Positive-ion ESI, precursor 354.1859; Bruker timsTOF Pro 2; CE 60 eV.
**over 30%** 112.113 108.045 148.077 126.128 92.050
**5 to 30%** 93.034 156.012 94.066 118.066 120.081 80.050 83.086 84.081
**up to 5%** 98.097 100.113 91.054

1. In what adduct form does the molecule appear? [M+H]+
2. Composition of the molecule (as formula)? C17H27N3O3S
3. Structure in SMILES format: CCC(=O)Nc1ccc(S(=O)(=O)NCCN2CCCC(C)C2)cc1
4. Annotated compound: N-(4-{[2-(3-methylpiperidin-1-yl)ethyl]sulfamoyl}phenyl)propanamide
